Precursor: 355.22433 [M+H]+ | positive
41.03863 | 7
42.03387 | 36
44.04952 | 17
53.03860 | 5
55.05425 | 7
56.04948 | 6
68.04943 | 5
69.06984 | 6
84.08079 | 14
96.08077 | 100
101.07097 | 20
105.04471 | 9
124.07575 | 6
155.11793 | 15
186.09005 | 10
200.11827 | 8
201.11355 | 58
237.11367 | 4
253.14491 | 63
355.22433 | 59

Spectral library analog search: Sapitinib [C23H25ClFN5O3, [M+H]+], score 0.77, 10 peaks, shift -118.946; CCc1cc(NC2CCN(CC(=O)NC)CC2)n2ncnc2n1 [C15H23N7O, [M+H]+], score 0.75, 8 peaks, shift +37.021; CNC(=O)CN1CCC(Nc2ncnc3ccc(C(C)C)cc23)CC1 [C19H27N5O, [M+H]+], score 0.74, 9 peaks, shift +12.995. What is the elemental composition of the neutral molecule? C19H26N6O. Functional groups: amide; tertiary amine; pyridine; piperidine; pyrimidine. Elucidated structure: CCc1cc(NC2CCN(CC(=O)NC)CC2)nc(-c2ccncc2)n1. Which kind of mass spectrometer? Orbitrap ID-X, MSn scans merged into one pseudo-MS2. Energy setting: stepped or merged NCE 20/40/45/60.
